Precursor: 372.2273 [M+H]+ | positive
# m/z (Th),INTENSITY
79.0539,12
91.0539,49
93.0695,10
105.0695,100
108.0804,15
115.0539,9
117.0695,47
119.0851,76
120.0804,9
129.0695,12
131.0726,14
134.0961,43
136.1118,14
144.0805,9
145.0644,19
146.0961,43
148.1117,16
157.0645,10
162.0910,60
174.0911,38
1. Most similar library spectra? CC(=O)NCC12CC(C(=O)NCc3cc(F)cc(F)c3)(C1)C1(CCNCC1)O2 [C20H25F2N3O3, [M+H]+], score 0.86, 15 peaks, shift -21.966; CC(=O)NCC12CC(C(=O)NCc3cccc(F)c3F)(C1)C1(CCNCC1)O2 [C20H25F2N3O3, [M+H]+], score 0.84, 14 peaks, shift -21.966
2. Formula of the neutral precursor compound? C21H29N3O3
3. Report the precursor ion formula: C21H30N3O3+
4. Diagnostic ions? 91.0539 = benzyl/tropylium
5. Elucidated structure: CC(=O)NCC12CC(C(=O)NCCc3ccccc3)(C1)C1(CCNCC1)O2
6. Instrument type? Orbitrap ID-X
7. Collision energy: NCE 60
